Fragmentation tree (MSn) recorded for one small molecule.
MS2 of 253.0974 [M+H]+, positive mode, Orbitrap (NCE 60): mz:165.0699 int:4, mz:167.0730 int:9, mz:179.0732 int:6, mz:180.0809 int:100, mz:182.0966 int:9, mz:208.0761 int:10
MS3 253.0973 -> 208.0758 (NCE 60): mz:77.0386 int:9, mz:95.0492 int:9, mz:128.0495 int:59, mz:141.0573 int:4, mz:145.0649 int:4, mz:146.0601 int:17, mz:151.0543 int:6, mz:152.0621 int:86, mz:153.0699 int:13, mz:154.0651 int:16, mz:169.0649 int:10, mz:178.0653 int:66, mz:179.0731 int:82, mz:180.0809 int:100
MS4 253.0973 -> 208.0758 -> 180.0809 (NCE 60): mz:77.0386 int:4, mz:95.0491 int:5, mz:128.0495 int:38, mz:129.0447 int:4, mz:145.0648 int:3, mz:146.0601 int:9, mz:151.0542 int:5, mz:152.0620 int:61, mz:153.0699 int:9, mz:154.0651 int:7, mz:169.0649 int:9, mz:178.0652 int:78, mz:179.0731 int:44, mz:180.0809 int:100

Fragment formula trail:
C15H13N2O2+ -(CH3NO)-> C14H10NO+ -(CO)-> C13H10N+
Question: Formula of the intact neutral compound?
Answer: C15H12N2O2
Question: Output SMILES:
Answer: NC(=O)N1c2ccccc2CC(=O)c2ccccc21
Question: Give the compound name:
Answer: Oxcarbazepine
